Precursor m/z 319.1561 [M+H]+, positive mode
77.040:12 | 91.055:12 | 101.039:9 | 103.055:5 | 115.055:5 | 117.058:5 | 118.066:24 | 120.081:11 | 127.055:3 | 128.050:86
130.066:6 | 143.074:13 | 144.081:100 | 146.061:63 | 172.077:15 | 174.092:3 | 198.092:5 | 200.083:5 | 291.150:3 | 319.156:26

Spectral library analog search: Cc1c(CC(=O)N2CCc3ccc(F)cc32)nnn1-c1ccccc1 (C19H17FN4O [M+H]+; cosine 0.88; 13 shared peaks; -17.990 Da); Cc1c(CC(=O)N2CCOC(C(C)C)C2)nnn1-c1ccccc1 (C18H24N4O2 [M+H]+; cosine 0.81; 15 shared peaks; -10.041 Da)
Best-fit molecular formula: C19H18N4O
Precursor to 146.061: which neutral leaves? C10H11N3
Signature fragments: 91.055 = benzyl/tropylium, 77.040 = phenyl
Compound: 1-(2,3-dihydro-1H-indol-1-yl)-2-(5-methyl-1-phenyl-1H-1,2,3-triazol-4-yl)ethan-1-one
Structure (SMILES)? Cc1c(CC(=O)N2CCc3ccccc32)nnn1-c1ccccc1
MS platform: Bruker timsTOF Pro 2
Which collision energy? stepped 20/40/60 eV
Collision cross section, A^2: 179.5
